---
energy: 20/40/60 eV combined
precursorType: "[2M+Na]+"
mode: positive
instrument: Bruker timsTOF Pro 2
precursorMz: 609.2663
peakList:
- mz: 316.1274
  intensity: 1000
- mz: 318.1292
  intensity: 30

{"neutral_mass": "293.1376", "formula": "C14H19N3O4", "fragments": "316.1274 C14H19N3NaO4+"}
